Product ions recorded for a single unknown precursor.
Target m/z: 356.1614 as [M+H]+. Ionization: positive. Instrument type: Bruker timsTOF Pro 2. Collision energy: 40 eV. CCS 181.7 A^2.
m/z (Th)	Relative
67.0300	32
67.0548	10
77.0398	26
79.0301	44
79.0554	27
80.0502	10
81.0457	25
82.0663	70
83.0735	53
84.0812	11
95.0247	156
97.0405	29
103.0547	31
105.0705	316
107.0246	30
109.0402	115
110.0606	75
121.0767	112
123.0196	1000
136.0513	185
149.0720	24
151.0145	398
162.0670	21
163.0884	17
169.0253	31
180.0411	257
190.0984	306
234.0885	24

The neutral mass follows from [M+H]+ as 356.1614 - 1.0073 = 355.1541 Da.
Exam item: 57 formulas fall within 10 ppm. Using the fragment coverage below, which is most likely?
C16H22FN3O5 -0.6 ppm, 94%
C19H21N3O4 +2.6 ppm, 93%
C14H22ClN7O2 +5.0 ppm, 73%
C13H22N7O3P +5.5 ppm, 94%
Candidate C19H21N3O4 preferred (+2.6 ppm, RDBE 11); candidates such as C16H22FN3O5 achieve the same coverage only with more heteroatom kinds.
Explained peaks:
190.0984 C10H12N3O+, loss of C9H10O3
180.0411 C7H6N3O3+, loss of C12H16O
151.0145 C6H3N2O3+, loss of C13H19NO
136.0513 C6H6N3O+, loss of C13H16O3
123.0196 C5H3N2O2+, loss of C14H19NO2
110.0606 C6H8NO+, loss of C13H14N2O3
109.0402 C5H5N2O+, loss of C14H17NO3
105.0705 C8H9+, loss of C11H13N3O4
95.0247 C4H3N2O+, loss of C15H19NO3
Annotation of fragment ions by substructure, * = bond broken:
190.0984 *c1cnc(C(=O)N2CCC(*)CC2)cn1
151.0145 *C(=O)c1cnc(C(=O)O)cn1
123.0196 *c1cnc(C(=O)O)cn1
110.0606 *C(=O)N1CCC(*)CC1
Verdict: O=C(O)c1cnc(C(=O)N2CCC(OCCc3ccccc3)CC2)cn1 (formula C19H21N3O4).
